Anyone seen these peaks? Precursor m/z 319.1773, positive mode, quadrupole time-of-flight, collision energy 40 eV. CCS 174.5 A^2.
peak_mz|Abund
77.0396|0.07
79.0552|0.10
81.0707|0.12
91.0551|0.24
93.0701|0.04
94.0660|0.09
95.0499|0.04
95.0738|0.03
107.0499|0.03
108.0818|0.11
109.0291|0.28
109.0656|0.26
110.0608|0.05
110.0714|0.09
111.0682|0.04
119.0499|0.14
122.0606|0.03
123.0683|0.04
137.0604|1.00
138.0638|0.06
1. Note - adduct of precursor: [M+H]+
2. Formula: C16H22N4O3
3. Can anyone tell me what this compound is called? 4-[(3S,4S)-4-methoxy-1-[3-(propan-2-yl)furan-2-carbonyl]pyrrolidin-3-yl]-1-methyl-1H-1,2,3-triazole
4. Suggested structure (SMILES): COC1CN(C(=O)c2occc2C(C)C)CC1c1cn(C)nn1
